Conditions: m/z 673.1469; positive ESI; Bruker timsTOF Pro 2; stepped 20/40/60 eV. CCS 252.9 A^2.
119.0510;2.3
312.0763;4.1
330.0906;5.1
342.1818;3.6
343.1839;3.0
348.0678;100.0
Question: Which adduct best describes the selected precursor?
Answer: [2M+Na]+
Question: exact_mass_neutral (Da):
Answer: 325.0773
Question: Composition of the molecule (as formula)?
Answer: C18H15NO3S
Question: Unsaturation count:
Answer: 12
Question: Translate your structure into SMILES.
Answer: O=C(NCC(C(=O)O)c1ccccc1)c1cc2ccccc2s1
